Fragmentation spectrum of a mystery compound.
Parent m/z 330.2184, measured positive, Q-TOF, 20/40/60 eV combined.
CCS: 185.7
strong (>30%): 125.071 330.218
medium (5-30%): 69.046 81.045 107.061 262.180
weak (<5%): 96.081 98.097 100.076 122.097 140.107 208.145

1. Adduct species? [M+H]+
2. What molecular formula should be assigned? C19H27N3O2
3. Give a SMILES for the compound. Cc1ccc(OC2CCN(CC(O)Cn3cccn3)CC2)cc1C
